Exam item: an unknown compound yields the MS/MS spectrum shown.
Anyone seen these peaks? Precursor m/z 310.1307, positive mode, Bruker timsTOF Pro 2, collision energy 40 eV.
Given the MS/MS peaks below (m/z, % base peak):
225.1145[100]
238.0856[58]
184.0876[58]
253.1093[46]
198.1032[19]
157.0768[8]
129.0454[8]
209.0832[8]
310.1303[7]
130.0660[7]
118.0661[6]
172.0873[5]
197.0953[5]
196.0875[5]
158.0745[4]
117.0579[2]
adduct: [M+H]+
formula: C16H15N5O2
smiles: Cc1cn2c3c(=O)n(C)c(=O)n(C)c3nc2n1-c1ccccc1
